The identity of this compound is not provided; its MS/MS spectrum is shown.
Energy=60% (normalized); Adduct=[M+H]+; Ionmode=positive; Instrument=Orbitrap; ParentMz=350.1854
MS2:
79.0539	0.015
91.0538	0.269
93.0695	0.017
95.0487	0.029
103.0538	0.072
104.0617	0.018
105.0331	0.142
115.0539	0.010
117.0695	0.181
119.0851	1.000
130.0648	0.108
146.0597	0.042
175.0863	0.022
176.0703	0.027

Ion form [M+H]+; neutral M computed as 350.1854 - 1.0073 = 349.1781.
Of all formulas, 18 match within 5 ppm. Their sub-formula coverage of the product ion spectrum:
C14H20FN9O +1.8 ppm, 99%
C21H23N3O2 -2.6 ppm, 100%
C12H25FN7O2P -2.9 ppm, 92%
Top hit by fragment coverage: C21H23N3O2 [-2.6 ppm, RDBE 12]
Annotated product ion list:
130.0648 C9H8N+, loss of C12H16N2O2
119.0851 C9H11+, loss of C12H13N3O2
117.0695 C9H9+, loss of C12H15N3O2
103.0538 C8H7+, loss of C13H17N3O2
91.0538 C7H7+, loss of C14H17N3O2; benzyl/tropylium
Best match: Cc1ccc(C(C)N(C)C(=O)NCc2cc(-c3ccccc3)on2)cc1 [C21H23N3O2]
